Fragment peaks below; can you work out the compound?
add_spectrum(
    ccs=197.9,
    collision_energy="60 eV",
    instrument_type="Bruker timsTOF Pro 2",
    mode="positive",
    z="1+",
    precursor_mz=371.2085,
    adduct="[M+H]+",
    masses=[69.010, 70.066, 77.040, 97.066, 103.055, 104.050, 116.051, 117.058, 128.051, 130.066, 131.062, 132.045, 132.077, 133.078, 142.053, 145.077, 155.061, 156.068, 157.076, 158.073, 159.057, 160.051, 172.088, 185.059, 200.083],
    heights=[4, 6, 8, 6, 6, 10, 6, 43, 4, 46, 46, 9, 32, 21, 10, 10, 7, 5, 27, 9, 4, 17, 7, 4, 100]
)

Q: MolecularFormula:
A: C20H26N4O3
Q: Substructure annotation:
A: urea; benzene ring; morpholine; pyrazole
Q: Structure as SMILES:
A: Cc1cc(NC(=O)N2CC(C)OC3(CCOC3C)C2)nn1-c1ccccc1
